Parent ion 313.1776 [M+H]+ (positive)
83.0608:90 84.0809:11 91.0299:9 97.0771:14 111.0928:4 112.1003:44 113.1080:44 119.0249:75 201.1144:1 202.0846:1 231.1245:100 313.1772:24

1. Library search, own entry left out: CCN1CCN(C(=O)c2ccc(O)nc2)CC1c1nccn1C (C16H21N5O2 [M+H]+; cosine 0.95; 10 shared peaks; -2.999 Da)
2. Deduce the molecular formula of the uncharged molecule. C16H20N6O
3. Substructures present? amide, tertiary amine, nitrile, piperazine, imidazole
4. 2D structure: C(C)N1CCN(C(=O)c2c[nH]c(C#N)c2)CC1c1nccn1C
5. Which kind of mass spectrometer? Bruker timsTOF Pro 2
6. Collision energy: stepped 20/40/60 eV
7. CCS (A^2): 175.7
